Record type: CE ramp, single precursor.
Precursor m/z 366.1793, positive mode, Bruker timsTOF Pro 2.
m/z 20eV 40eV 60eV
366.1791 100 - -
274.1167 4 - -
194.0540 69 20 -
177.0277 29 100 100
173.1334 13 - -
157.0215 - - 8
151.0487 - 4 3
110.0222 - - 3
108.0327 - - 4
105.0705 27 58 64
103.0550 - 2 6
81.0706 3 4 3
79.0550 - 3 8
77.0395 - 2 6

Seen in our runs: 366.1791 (C19H23F3N3O+) tops the low-energy scan, 177.0277 (C6H4F3N2O+) tops the high-energy scan.
adduct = [M+H]+
fragments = 194.0540 C6H7F3N3O+, 177.0277 C6H4F3N2O+
formula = C19H22F3N3O
smiles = Cc1cccc(C2(CNC(=O)c3cnn(CC(F)(F)F)c3)CCCC2)c1
